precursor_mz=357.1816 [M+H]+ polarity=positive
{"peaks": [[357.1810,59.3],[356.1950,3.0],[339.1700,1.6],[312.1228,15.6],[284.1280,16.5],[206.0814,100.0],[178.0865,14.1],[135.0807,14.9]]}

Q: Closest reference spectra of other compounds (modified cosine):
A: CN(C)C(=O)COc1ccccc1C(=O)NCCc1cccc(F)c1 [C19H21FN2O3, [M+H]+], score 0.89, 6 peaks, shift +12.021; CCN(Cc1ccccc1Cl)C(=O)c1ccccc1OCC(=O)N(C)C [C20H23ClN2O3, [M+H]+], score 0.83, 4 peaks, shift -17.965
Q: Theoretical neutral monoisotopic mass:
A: 356.1736
Q: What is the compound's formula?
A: C20H24N2O4
Q: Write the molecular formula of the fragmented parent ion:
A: C20H25N2O4+
Q: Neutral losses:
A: C2H7N (dimethylamine or ethylamine) to 312.1228
Q: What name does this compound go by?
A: 2-[(dimethylcarbamoyl)methoxy]-N-[2-(2-methoxyphenyl)ethyl]benzamide
Q: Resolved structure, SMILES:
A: COc1ccccc1CCNC(=O)c1ccccc1OCC(=O)N(C)C
Q: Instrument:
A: Bruker timsTOF Pro 2
Q: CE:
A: 20 eV
Q: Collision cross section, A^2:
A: 187.0
